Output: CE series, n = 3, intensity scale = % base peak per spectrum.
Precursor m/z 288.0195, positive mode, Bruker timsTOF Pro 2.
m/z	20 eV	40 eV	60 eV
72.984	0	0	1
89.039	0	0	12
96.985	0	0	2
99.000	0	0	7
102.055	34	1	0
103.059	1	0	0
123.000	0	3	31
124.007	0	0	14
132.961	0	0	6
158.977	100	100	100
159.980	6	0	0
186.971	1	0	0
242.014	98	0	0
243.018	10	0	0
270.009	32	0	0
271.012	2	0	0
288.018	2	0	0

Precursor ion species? [M+H]+
Which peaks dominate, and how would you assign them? 270.009 C12H10Cl2NO2+, 242.014 C11H10Cl2NO+, 158.977 C7H5Cl2+, 124.007 C7H5Cl+, 123.000 C7H4Cl+, 102.055 C4H8NO2+, 89.039 C7H5+
Predicted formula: C12H11Cl2NO3
Best-matching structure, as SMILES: c1ccc(Cl)c(CC(=O)NC2(C(=O)O)CC2)c1Cl
